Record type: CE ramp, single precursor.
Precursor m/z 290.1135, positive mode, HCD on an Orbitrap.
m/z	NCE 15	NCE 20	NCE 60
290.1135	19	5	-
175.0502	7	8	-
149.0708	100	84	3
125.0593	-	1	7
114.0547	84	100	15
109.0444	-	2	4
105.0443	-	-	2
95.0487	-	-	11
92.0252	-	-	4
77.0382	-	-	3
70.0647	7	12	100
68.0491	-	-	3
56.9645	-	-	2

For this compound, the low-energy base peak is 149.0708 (C8H9N2O+) and the high-energy base peak is 70.0647 (C4H8N+).
adduct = [M+H]+
fragments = 149.0708 C8H9N2O+, 114.0547 C5H8NO2+, 95.0487 C6H7O+, 70.0647 C4H8N+
formula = C14H15N3O4
smiles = COc1cccc(-c2noc(N3CCCC3C(=O)O)n2)c1
